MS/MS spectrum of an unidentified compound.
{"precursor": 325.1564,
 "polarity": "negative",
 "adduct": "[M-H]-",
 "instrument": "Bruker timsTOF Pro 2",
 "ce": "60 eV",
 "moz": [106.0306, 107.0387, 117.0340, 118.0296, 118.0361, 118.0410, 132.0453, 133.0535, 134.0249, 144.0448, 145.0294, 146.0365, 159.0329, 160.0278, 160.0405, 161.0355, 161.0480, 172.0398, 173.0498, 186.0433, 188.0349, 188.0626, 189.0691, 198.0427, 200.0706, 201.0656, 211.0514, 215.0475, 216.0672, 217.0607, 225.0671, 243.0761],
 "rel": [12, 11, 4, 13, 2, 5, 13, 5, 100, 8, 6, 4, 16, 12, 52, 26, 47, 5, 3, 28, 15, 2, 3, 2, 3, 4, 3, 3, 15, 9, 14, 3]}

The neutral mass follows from [M-H]- as 325.1564 + 1.0073 = 326.1637 Da.
Neutral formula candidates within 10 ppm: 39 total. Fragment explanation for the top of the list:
C12H22N8OS -0.2 ppm, 91%
C19H22N2O3 +1.9 ppm, 100%
C14H23ClN6O +4.6 ppm, 99%
C13H23N6O2P +5.1 ppm, 95%
C12H19FN8O2 +6.7 ppm, 95%
Coverage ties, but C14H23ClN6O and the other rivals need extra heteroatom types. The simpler C19H22N2O3 is right (+1.9 ppm; RDBE 10).
Proposed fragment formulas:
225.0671 C13H9N2O2-, loss of C6H12O
216.0672 C12H10NO3-, loss of C7H11N
188.0349 C10H6NO3-, loss of C9H15N
186.0433 C10H6N2O2-, loss of C9H15O
161.0480 C9H7NO2-, loss of C10H14NO
161.0355 C8H5N2O2-, loss of C11H16O
160.0405 C9H6NO2-, loss of C10H15NO
159.0329 C9H5NO2-, loss of C10H16NO
118.0296 C7H4NO-, loss of C12H17NO2
Fragment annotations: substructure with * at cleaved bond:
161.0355 *NC(=O)c1cc(OC)ccc1N*
118.0296 *Nc1ccc(OC)cc1*
Everything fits COc1ccc(NC(=O)C2CC3C=CC2C3)c(C(=O)NC2CC2)c1, a C19H22N2O3 molecule.
